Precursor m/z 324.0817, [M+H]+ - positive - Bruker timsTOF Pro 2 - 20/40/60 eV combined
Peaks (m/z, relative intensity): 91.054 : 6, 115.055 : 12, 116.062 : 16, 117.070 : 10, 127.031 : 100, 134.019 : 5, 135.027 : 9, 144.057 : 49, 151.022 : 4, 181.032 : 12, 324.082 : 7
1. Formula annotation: C14H14FN3O3S
2. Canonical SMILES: Cc1[nH]nc(C(=O)NC2CCS(=O)(=O)c3ccccc32)c1F
